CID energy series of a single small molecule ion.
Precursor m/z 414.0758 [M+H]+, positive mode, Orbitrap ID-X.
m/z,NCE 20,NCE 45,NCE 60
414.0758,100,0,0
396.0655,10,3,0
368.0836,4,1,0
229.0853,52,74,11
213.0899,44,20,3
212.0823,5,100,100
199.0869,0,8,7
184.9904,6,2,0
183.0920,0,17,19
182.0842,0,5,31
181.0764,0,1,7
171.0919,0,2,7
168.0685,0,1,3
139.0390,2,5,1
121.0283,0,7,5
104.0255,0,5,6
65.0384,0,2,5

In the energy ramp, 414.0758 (C19H16N3O6S+) starts as the base peak and 212.0823 (C12H10N3O+) ends as it.
Fragments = 212.0823 C12H10N3O+; 183.0920 C12H11N2+
Formula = C19H15N3O6S
Name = Alofanib
Smiles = Cc1cc([N+](=O)[O-])c(NS(=O)(=O)c2cccc(C(=O)O)c2)cc1-c1cccnc1
